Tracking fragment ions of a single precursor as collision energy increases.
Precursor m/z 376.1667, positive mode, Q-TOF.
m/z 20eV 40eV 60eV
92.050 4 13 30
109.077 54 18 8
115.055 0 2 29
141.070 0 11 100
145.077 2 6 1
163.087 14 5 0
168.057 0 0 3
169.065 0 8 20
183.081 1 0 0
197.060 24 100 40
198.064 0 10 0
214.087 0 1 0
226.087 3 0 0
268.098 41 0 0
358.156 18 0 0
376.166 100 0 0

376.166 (C22H22N3O3+) dominates at low energy and 141.070 (C11H9+) at high energy.
adduct	[M+H]+
fragments	358.156 C22H20N3O2+; 268.098 C16H14NO3+; 197.060 C13H9O2+; 169.065 C12H9O+; 163.087 C9H11N2O+; 141.070 C11H9+; 109.077 C6H9N2+; 92.050 C6H6N+
formula	C22H21N3O3
smiles	O=C(CCNC(=O)c1cccc(Oc2ccccc2)c1)NCc1ccccn1
name	3-[(3-phenoxyphenyl)formamido]-N-[(pyridin-2-yl)methyl]propanamide
